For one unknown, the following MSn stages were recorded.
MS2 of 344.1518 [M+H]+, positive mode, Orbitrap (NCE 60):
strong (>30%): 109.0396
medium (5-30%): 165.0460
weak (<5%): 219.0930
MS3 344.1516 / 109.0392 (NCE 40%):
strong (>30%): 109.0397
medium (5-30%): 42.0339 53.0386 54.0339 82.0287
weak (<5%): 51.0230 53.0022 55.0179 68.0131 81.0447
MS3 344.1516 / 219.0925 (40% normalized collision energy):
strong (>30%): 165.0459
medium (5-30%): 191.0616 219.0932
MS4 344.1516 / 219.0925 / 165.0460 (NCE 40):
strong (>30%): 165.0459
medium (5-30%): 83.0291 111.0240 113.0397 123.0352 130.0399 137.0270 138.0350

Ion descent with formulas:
C17H19FN5O2+, minus C12H14FN3O gives C5H5N2O+
C17H19FN5O2+, minus C5H7N3O gives C12H12FN2O+, minus C4H6 gives C8H6FN2O+
{"formula": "C17H18FN5O2", "smiles": "Cn1cc(C(=O)NC2CCN(c3nc4c(F)cccc4o3)CC2)cn1"}
